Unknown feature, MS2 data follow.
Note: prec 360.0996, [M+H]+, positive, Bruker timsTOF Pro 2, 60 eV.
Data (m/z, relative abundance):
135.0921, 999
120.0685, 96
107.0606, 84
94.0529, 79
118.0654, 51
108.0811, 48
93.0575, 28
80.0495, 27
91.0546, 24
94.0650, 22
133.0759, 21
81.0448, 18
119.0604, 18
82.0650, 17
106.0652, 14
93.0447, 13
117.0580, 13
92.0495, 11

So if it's [M+H]+, the molecule itself is 360.0996 - 1.0073 = 359.0923 Da.
Mass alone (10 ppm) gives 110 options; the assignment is C15H16F3N3O2S, error +2.2 ppm, RDBE 8.
The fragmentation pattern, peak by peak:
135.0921 C8H11N2+, loss of C7H6F3NO2S
120.0685 C7H8N2+, loss of C8H9F3NO2S
118.0654 C8H8N+, loss of C7H9F3N2O2S
107.0606 C6H7N2+, loss of C9H10F3NO2S
94.0529 C5H6N2+, loss of C10H11F3NO2S
Name: 2,3,4-trifluoro-N-({5H,6H,7H,8H-imidazo[1,2-a]pyridin-2-yl}methyl)-N-methylbenzene-1-sulfonamide; Formula: C15H16F3N3O2S; SMILES: CN(Cc1cn2c(n1)CCCC2)S(=O)(=O)c1ccc(F)c(F)c1F
